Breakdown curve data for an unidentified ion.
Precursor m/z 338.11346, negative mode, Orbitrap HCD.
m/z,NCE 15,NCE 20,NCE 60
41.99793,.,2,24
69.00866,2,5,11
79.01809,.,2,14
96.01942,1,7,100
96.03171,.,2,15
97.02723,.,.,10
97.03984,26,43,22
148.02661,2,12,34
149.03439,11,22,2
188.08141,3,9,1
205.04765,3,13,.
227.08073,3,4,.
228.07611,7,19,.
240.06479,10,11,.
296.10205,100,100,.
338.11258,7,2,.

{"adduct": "[M-H]-", "fragments": "296.10205 C16H14N3O3-, 240.06479 C14H10NO3-, 228.07611 C12H10N3O2-, 205.04765 C9H7N3O3-, 149.03439 C7H5N2O2-, 148.02661 C7H4N2O2-, 97.03984 C4H5N2O-, 79.01809 C5H3O-", "formula": "C18H17N3O4", "smiles": "c1c(NC(=O)C(Cc2ccccc2)NC(=O)c2ccco2)noc1C"}
